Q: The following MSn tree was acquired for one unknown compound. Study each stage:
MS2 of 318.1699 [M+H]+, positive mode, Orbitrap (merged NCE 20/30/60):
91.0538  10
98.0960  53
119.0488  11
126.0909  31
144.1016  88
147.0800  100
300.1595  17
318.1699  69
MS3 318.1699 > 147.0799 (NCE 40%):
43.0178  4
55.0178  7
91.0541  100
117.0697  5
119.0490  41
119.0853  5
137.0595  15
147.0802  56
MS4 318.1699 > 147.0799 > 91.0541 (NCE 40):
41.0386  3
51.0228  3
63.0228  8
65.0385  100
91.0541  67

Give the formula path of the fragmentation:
C18H24NO4+ -(C8H13NO3)-> C10H11O+ -(C3H4O)-> C7H7+
1. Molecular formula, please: C18H23NO4
2. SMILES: CC1CC(C(=O)O)CN(C(=O)Cc2ccc3c(c2)CCCO3)C1
